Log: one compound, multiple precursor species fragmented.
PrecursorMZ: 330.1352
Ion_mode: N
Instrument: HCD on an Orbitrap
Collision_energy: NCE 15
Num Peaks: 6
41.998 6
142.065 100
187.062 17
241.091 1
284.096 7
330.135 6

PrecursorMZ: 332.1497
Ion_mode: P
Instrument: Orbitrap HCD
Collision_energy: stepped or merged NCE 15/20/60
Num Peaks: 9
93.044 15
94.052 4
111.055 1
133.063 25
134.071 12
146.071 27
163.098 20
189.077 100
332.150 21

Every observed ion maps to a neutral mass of 331.1425 from 330.1352 as [M-H]-, 331.1424 from 332.1497 as [M+H]+.
Q: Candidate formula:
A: C19H17N5O
Q: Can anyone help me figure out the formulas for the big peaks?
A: from the [M-H]- precursor, 187.062 C9H7N4O-; 142.065 C10H8N-; 41.998 CNO-
Q: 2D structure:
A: O=C(NCCc1nnc2ccccn12)Nc1cccc2ccccc12
